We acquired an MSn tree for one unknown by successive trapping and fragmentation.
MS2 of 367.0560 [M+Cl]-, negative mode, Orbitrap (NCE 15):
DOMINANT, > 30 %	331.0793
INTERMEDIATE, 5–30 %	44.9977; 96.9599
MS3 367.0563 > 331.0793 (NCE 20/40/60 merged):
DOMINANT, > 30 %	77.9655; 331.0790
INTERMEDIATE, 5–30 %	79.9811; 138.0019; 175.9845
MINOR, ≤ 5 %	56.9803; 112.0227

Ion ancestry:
C13H20ClN2O4S2- -(ClH)-> C13H19N2O4S2-
- Write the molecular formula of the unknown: C13H20N2O4S2
- Any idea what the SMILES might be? Cc1cc(S(N)(=O)=O)sc1C(=O)N(C)CC1CCCOC1
